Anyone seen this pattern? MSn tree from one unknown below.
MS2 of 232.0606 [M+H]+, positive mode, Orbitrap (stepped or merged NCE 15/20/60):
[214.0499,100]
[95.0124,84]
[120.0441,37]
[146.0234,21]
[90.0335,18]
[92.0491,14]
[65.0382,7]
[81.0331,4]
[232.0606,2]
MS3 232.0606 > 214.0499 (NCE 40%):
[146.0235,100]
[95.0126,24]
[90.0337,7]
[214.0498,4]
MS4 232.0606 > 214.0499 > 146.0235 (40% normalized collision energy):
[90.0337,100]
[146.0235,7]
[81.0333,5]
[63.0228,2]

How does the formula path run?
C12H10NO4+ -(H2O)-> C12H8NO3+ -(C4H4O)-> C8H4NO2+
{"formula": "C12H9NO4", "smiles": "O=C(Nc1ccccc1C(=O)O)c1ccco1", "name": "2-(furan-2-amido)benzoic acid"}
